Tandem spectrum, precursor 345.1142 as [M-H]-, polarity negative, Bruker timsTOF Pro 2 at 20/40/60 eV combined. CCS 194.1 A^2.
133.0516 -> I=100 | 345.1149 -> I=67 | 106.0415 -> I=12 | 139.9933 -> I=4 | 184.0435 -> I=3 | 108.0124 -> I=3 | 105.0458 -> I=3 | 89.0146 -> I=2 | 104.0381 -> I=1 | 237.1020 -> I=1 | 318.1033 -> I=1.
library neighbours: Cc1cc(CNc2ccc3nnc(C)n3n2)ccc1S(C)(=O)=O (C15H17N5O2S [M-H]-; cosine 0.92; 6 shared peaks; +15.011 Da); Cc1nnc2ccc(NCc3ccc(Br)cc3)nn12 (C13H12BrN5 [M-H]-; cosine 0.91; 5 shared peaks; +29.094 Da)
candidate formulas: C15H18N6O2S (+0.8 ppm), C14H22F4O3S (-3.2 ppm), C12H24F2N2O3S2 (+5.3 ppm), C9H20F2N6O4S (-5.8 ppm); 88 CHNOPSFCl formulas within 10 ppm
formula: C15H18N6O2S
smiles: Cc1nc2ccc(NCc3ccc(S(=O)(=O)N(C)C)cc3)nn2n1
